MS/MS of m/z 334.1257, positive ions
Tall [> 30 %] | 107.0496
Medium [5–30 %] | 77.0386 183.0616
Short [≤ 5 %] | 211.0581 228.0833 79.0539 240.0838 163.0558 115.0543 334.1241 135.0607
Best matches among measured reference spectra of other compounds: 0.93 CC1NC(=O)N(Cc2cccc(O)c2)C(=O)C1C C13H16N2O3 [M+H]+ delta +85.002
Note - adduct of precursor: [M+H]+
neutral_monoisotopic_mass: 333.1176
Candidate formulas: C18H17F2NO3 (+2.3 ppm), C10H24FN3O4S2 (-2.4 ppm), C10H22ClF2N5OS (-5.2 ppm), C11H22F3N3OS2 (+8.4 ppm); 62 CHNOPSFCl formulas within 10 ppm
Anyone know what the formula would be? C18H17F2NO3
Molecule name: rac-(2R,3R)-2-(difluoromethyl)-N-[(4-hydroxyphenyl)methyl]-3,4-dihydro-2H-1-benzopyran-3-carboxamide
Any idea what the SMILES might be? O=C(NCc1ccc(O)cc1)C1Cc2ccccc2OC1C(F)F
Which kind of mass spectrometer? Bruker timsTOF Pro 2
CE: stepped 20/40/60 eV
Collision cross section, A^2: 176.1
